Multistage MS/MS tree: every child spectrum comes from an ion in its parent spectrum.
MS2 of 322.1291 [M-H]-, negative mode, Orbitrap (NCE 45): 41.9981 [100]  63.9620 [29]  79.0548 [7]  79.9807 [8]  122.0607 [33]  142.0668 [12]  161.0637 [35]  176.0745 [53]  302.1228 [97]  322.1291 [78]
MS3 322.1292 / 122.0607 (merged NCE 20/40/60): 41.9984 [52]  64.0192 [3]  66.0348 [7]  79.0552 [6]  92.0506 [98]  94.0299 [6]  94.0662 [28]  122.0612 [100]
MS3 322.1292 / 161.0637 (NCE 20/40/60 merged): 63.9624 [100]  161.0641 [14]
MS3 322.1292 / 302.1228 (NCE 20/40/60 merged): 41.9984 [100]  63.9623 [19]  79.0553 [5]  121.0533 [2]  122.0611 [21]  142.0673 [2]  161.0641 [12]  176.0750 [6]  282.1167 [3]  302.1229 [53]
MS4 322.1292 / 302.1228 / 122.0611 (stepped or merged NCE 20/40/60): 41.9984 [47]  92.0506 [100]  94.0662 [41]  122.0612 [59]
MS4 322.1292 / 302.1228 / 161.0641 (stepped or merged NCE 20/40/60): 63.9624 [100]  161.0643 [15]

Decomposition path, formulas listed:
C14H22F2NO3S-, minus C7H14F2O2S gives C7H8NO-
C14H22F2NO3S-, minus C7H9F2NO gives C7H13O2S-
C14H22F2NO3S-, minus FH gives C14H21FNO3S-, minus C7H13FO2S gives C7H8NO-
C14H22F2NO3S-, minus FH gives C14H21FNO3S-, minus C7H8FNO gives C7H13O2S-
formula: C14H23F2NO3S
smiles: O=C(NS(=O)(=O)CC1CCCCC1)C1CCCC1C(F)F
